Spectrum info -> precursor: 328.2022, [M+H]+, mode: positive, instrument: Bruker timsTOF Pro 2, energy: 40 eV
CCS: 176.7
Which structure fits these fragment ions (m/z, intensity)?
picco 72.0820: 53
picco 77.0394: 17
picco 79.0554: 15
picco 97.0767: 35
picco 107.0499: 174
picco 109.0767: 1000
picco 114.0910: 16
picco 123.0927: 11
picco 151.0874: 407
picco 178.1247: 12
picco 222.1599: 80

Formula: C19H25N3O2
Name: 3-(3,5-dimethyl-1H-pyrazol-4-yl)-1-(2,2-dimethyl-2,3,4,5-tetrahydro-1,4-benzoxazepin-4-yl)propan-1-one
Smiles: Cc1n[nH]c(C)c1CCC(=O)N1Cc2ccccc2OC(C)(C)C1
